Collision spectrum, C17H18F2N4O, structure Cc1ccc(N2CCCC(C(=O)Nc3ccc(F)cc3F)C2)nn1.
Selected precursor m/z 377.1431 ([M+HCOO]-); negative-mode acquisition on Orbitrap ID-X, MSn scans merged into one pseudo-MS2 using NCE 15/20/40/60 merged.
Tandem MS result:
108.0566 24 (C5H6N3-)
116.0143 38 (C7H2NO-)
120.0254 67 (C7H3FN-)
134.0722 65 (C7H8N3-)
136.0204 223 (C7H3FNO-)
175.0437 131
190.0671 999 (C11H9FNO-)
331.1375 413 (C17H17F2N4O-)
